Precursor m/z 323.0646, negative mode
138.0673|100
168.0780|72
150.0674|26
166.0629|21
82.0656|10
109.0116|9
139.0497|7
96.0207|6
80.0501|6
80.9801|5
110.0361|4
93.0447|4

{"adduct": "[M-H]-", "candidate_formulas": "C13H16N4O2S2 (+1.3 ppm), C15H17ClN2O2S (+6.0 ppm), C11H7F3N8O (+7.4 ppm), C9H18F2O8S (+8.7 ppm); 91 CHNOPSFCl formulas within 10 ppm", "formula": "C13H16N4O2S2", "smiles": "c1(-c2sccc2C)nsc(NC(=O)N2CCCC2CO)n1", "name": "2-(hydroxymethyl)-N-[3-(3-methylthiophen-2-yl)-1,2,4-thiadiazol-5-yl]pyrrolidine-1-carboxamide", "instrument": "Bruker timsTOF Pro 2", "collision_energy": "60 eV", "ccs": "179.5"}
